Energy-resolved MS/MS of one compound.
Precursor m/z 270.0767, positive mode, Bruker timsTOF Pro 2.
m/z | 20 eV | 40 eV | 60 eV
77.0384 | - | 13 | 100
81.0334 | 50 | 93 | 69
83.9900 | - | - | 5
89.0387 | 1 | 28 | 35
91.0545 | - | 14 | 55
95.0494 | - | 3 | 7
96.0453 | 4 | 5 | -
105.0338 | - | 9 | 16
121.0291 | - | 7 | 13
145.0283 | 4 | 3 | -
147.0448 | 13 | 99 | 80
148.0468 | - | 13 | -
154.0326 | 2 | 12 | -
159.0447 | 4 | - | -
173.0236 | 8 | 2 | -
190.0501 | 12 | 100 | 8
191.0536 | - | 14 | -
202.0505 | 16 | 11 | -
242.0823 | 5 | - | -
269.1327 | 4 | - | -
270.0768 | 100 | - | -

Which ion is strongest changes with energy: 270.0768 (C15H12NO4+) at the low end, 77.0384 (C6H5+) at the high end.
adduct	[M+H]+
formula	C15H11NO4
smiles	O=C(NCc1ccco1)c1cc(=O)c2ccccc2o1
